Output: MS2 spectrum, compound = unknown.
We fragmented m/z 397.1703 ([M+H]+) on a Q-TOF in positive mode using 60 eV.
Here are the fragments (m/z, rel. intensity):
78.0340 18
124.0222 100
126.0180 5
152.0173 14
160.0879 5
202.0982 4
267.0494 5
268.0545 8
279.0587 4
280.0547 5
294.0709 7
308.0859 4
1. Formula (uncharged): C21H24N4O2S
2. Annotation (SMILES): C1COC(Cn2c3c(c(C#N)c2NC(=O)CSc2ccccn2)CCCC3)C1
